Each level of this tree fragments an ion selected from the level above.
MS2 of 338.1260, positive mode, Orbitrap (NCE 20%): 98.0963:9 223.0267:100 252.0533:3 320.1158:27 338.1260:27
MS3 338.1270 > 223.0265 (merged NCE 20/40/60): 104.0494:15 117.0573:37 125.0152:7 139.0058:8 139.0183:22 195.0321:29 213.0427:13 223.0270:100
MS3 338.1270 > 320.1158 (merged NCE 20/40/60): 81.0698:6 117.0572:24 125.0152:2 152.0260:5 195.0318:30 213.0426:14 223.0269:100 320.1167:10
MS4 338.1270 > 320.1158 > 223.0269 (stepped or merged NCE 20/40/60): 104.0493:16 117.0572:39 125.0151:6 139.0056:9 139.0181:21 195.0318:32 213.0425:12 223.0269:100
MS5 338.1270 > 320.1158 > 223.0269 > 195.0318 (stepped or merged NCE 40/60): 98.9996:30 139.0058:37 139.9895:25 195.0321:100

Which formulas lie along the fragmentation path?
C16H21ClN3O3+ -(C6H13NO)-> C10H8ClN2O2+
C16H21ClN3O3+ -(H2O)-> C16H19ClN3O2+ -(C6H11N)-> C10H8ClN2O2+ -(CO)-> C9H8ClN2O+
1. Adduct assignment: [M+H]+
2. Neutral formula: C16H20ClN3O3
3. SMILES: C1CC(C)C(O)CN1C(=O)c1cc(N2CCNC2=O)ccc1Cl
